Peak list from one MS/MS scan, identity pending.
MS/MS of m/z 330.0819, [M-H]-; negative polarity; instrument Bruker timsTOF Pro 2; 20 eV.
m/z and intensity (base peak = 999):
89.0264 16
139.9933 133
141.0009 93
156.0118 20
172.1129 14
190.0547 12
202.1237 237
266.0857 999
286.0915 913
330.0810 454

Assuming [M-H]-, subtracting the adduct gives 330.0819 + 1.0073 = 331.0892 Da for the neutral.
Formula: C14H18FNO5S, +0.6 ppm, RDBE 6 (one of 63 candidates at 10 ppm).
The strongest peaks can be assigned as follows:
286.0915 C13H17FNO3S-, loss of carbon dioxide (CO2)
266.0857 C13H16NO3S-, loss of CHFO2
141.0009 C6H5O2S-, loss of C8H12FNO3
139.9933 C6H4O2S-, loss of C8H13FNO3
Cleaved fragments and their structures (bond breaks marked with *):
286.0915 *c1ccc(S(=O)(=O)NCC2CCOCC2C)c(F)c1
266.0857 *c1ccc(S(=O)(=O)NCC2CCOCC2C)c(*)c1
Annotation: c1cc(C(=O)O)cc(F)c1S(=O)(=O)NCC1CCOCC1C, C14H18FNO5S
